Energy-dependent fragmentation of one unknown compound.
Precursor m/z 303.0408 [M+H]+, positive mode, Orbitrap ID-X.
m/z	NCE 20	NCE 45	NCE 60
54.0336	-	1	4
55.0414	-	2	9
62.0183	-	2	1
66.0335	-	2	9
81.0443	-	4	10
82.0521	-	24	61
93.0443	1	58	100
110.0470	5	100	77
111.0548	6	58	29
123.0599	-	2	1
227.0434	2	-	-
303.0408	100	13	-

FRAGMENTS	93.0443 C5H5N2+
FORMULA	C12H9F3N2O2S
SMILES	Nc1cccnc1S(=O)(=O)c1cccc(C(F)(F)F)c1
